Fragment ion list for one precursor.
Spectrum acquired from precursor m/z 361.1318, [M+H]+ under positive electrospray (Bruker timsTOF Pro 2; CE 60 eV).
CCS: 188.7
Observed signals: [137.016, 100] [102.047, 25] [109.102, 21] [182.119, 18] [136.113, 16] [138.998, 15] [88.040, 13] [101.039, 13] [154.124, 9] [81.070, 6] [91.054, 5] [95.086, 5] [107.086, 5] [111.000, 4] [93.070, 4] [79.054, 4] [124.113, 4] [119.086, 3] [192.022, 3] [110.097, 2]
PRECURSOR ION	C19H22ClN2O3+
FRAGMENTS	182.119 C10H16NO2+; 136.113 C9H14N+; 109.102 C8H13+; 102.047 C8H6+; 88.040 C3H6NO2+
FORMULA	C19H21ClN2O3
NAME	1-{[5-(3-chlorophenyl)-1,3-oxazol-2-yl]methyl}-octahydro-1H-indole-2-carboxylic acid
SMILES	O=C(O)C1CC2CCCCC2N1Cc1ncc(-c2cccc(Cl)c2)o1
